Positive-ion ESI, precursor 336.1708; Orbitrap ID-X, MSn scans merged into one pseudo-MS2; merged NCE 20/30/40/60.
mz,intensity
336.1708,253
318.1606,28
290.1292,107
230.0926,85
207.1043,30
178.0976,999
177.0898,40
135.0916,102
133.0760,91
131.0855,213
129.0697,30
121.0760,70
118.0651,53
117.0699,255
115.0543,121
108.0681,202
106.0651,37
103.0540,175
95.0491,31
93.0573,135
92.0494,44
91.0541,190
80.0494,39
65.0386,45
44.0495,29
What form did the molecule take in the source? [M+H]+. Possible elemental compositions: C20H21N3O2 (+0.4 ppm), C14H26ClF4NO (-1.1 ppm), C15H24F3N3S (-2.3 ppm); 18 CHNOPSFCl formulas within 5 ppm. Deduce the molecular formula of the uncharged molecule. C20H21N3O2. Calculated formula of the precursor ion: C20H22N3O2+. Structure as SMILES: c1cccc(C2(C(=O)Nc3cccc(N4CCNC4=O)c3)CCC2)c1.
